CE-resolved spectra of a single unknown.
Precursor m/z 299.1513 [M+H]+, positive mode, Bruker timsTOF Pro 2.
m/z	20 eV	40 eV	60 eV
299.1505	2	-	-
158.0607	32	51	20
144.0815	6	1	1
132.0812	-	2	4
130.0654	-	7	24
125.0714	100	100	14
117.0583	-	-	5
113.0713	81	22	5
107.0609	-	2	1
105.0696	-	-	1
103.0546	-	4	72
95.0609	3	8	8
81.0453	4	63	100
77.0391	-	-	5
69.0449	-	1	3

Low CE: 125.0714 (C6H9N2O+) most intense. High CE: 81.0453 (C4H5N2+) most intense.
formula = C16H18N4O2
smiles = Cc1ccc2cc(C(=O)NCc3cnn(CCO)c3)[nH]c2c1
